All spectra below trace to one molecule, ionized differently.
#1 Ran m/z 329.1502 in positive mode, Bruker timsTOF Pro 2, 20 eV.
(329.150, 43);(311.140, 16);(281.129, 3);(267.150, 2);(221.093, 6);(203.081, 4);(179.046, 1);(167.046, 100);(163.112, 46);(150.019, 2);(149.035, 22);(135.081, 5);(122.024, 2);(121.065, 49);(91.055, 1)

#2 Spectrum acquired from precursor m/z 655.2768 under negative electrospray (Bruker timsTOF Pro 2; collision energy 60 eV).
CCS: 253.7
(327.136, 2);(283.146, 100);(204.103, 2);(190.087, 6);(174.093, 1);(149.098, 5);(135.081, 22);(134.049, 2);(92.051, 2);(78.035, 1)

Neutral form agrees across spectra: 328.1429 from 329.1502 as [M+H]+; 328.1420 from 655.2768 as [2M-H]-.
Proposed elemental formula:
C18H20N2O4
Assign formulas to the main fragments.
from the [2M-H]- precursor, 283.146 C17H19N2O2-; 190.087 C11H12NO2-; 149.098 C10H13O-; 135.081 C9H11O-
Putative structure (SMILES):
C(NC(=O)c1cccc(C(=O)O)n1)C(C)(C)c1cccc(OC)c1
